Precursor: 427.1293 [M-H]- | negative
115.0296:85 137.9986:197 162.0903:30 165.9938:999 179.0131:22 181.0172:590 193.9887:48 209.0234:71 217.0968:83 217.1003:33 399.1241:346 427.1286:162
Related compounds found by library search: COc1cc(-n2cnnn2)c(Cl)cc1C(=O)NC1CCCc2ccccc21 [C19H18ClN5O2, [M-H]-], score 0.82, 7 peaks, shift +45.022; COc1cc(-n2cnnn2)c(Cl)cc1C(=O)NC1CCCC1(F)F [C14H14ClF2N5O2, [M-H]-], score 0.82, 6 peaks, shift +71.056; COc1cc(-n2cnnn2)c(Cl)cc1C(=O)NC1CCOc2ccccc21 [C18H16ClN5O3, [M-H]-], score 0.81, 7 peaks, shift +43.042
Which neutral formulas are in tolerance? C12H23Cl2FN10O2 (-0.2 ppm), C20H21ClN6O3 (+0.5 ppm), C15H30Cl2F3N2O2P (-1.9 ppm), C28H22ClFO (+5.3 ppm), C17H30ClF5S2 (-7.4 ppm); 233 CHNOPSFCl formulas within 10 ppm
Molecular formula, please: C20H21ClN6O3
Key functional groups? amide; methoxy; benzene ring; aryl chloride
Elucidated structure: n1ncn(-c2cc(OC)c(C(=O)NCc3ccc(NC(=O)C(C)C)cc3)cc2Cl)n1
MS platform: Bruker timsTOF Pro 2
Energy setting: stepped 20/40/60 eV
Collision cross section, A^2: 210.8
